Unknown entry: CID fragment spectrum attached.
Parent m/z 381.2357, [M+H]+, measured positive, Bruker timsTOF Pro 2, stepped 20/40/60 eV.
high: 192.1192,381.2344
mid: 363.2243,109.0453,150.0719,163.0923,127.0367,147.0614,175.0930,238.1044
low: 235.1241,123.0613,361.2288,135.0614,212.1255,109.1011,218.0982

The [M+H]+ assignment implies a neutral mass of 381.2357 - 1.0073 = 380.2284 Da.
How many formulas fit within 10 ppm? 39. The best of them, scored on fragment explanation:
C18H31F3N2O3 -0.7 ppm, 79%
C21H30F2N2O2 +2.3 ppm, 97%
C21H33FN2OS -3.5 ppm, 92%
C24H29FN2O +5.3 ppm, 95%
C14H27F3N8O +6.4 ppm, 85%
m/z 212.1255 fits C21H30F2N2O2 (as C12H16F2N+) and rules out C24H29FN2O.
Best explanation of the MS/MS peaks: C21H30F2N2O2 (+2.3 ppm, RDBE 7).
Interpreting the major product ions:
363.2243 C21H29F2N2O+, loss of water (H2O)
361.2288 C21H30FN2O2+, loss of hydrogen fluoride (FH)
238.1044 C13H14F2NO+, loss of C8H17NO
235.1241 C13H16FN2O+, loss of C8H15FO
163.0923 C11H12F+, loss of C10H19FN2O2
127.0367 C7H5F2+, loss of C14H26N2O2
109.0453 C7H6F+, loss of C14H25FN2O2; fluorobenzyl
Fragment-to-structure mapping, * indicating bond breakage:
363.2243 *C1(CC)CCC(NC(=O)N2CCC(C(F)c3ccccc3F)CC2)CC1
238.1044 *C(=O)N1CCC(C(F)c2ccccc2F)CC1
127.0367 *C(F)c1ccccc1F
Compound: CCC1(O)CCC(NC(=O)N2CCC(C(F)c3ccccc3F)CC2)CC1; Formula: C21H30F2N2O2
